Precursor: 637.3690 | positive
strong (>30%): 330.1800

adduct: [2M+Na]+
formula: C16H25N3O3
precursor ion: C32H50N6NaO6+
fragments: 330.1800 C16H25N3NaO3+
instrument: Bruker timsTOF Pro 2
collision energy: 20/40/60 eV combined
ccs: 253.7
